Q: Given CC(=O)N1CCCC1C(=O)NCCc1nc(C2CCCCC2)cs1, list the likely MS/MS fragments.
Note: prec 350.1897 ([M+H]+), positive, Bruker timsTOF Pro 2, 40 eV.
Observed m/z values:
[194.1006,100]
[70.0655,56]
[112.0765,47]
[139.0872,9]
[196.0960,6]
[211.1265,4]
[140.0715,4]
[112.0223,3]
[182.1000,2]
[173.0602,2]
CCS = 181.1
